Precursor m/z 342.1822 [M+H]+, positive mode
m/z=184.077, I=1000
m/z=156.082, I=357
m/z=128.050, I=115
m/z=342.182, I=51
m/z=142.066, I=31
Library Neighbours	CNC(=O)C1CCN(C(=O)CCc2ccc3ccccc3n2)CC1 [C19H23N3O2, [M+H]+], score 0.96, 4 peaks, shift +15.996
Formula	C19H23N3O3
Smiles	NC(=O)CC1(O)CCCN(C(=O)CCc2ccc3ccccc3n2)C1
Instrument	Bruker timsTOF Pro 2
Collision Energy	20/40/60 eV combined
Ccs	180.7
